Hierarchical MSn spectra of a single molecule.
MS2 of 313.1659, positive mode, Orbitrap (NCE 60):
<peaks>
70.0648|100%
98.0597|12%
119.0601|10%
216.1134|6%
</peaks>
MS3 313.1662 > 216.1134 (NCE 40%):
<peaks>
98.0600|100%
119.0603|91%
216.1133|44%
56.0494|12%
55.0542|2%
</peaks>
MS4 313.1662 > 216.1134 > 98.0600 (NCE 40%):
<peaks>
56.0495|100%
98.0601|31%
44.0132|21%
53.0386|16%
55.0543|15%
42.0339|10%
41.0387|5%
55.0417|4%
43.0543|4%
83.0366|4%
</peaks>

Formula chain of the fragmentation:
C17H21N4O2+ -(C5H7NO)-> C12H14N3O+ -(C7H6N2)-> C5H8NO+
Question: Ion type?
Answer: [M+H]+
Question: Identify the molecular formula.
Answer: C17H20N4O2
Question: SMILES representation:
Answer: CCc1cc(=O)nc(-c2cccc(NC(=O)C3CCCN3)c2)[nH]1
